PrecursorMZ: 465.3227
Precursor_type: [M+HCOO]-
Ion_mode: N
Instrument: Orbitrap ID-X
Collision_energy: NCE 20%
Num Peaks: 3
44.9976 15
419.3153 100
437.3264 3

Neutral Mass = 420.3240
Precursor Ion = C27H45O6-
Fragments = 419.3153 C26H43O4-; 44.9976 CHO2-
Neutral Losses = CH2O2 (formic acid from the adduct) to 419.3153
Formula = C26H44O4
Rdbe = 5
Class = Steroids and steroid derivatives / Bile acids, alcohols and derivatives
Groups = carboxylic acid, alcohol, steroid-type tetracycle
Name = Obeticholic acid
Smiles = CCC1C(O)C2C3CCC(C(C)CCC(=O)O)C3(C)CCC2C2(C)CCC(O)CC12
